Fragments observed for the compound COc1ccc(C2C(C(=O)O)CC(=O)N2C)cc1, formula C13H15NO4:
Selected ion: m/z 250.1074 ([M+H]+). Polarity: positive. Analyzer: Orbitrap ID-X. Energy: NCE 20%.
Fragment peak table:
abundant (above 30% of base peak): 147.080; 204.102; 206.118; 232.097; 250.107. less abundant (5-30%): 149.096; 173.060; 175.075; 176.107; 191.070. low abundance (below 5%): 58.029; 132.057; 142.050; 145.065.
